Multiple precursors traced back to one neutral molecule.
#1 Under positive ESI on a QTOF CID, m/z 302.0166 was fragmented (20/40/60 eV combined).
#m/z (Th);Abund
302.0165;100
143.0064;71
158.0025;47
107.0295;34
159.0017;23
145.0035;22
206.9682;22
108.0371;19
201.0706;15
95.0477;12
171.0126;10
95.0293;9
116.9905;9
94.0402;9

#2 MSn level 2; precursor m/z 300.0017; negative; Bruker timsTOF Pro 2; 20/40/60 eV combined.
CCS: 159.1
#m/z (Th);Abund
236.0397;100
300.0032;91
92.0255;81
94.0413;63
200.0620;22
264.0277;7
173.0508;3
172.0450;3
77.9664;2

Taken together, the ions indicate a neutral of 301.0093 from 302.0166 as [M+H]+, 301.0090 from 300.0017 as [M-H]-.
Give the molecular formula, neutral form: C11H9ClFN3O2S
For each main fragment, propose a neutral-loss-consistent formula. from the [M+H]+ precursor, 206.9682 C7H5ClFO2S+; 158.0025 C4H4N3O2S+; 143.0064 C7H5ClF+; 108.0371 C7H5F+; 107.0295 C7H4F+
Resolved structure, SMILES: O=S(=O)(Nc1ncccn1)c1cc(C)c(F)cc1Cl
